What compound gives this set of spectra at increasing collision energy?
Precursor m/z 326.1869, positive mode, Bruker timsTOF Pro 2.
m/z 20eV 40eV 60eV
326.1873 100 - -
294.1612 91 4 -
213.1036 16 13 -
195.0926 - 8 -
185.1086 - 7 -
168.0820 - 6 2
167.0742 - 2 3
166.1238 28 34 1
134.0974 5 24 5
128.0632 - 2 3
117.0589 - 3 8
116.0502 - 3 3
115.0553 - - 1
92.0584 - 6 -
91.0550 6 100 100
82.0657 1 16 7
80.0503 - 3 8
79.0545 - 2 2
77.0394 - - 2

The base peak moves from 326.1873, C19H24N3O2+, at the lowest energy to 91.0550, C7H7+, at the highest.
ADDUCT: [M+H]+
FORMULA: C19H23N3O2
SMILES: C1CN(CC#CC)CCC1(OC)c1nc(Cc2ccccc2)no1
NAME: 4-(3-benzyl-1,2,4-oxadiazol-5-yl)-1-(but-2-yn-1-yl)-4-methoxypiperidine
